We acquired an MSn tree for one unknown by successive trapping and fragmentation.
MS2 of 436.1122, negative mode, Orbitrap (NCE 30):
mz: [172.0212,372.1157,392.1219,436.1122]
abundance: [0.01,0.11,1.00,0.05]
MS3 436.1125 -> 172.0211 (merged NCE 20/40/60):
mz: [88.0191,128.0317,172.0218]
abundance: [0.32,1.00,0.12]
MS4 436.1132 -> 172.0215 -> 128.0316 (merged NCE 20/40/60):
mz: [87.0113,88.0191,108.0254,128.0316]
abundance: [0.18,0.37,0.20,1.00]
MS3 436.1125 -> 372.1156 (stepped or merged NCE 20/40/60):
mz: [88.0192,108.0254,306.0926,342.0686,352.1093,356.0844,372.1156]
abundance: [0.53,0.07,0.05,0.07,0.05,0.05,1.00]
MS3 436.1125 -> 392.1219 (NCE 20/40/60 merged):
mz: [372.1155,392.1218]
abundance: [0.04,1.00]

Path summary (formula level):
C22H21ClF2NO4- -(C15H17ClO2)-> C7H4F2NO2- -(CO2)-> C6H4F2N-
C22H21ClF2NO4- -(CHFO2)-> C21H20ClFNO2-
C22H21ClF2NO4- -(CO2)-> C21H21ClF2NO2-
Adduct: [M-H]-
Formula: C22H22ClF2NO4
Class: Anilides
Smiles: CC1(C)CCC(C)(C)c2c1cc(C(=O)Nc1cc(F)c(C(=O)O)c(F)c1)c(O)c2Cl
